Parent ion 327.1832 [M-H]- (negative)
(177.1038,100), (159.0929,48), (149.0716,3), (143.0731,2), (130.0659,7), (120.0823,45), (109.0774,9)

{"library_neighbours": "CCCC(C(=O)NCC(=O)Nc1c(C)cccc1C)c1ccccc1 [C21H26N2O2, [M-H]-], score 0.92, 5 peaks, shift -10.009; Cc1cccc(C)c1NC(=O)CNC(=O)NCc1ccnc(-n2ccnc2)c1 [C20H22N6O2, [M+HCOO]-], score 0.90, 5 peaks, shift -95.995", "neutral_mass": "328.1899", "formula": "C18H24N4O2", "fragments": "177.1038 C10H13N2O-, 159.0929 C10H11N2-, 130.0659 C9H8N-, 120.0823 C8H10N-, 109.0774 C6H9N2-", "groups": "amide; benzene ring; imidazole", "smiles": "Cc1cccc(C)c1NC(=O)CNC(=O)Cn1ccnc1C(C)C", "instrument": "Bruker timsTOF Pro 2", "collision_energy": "40 eV", "ccs": "183.6"}
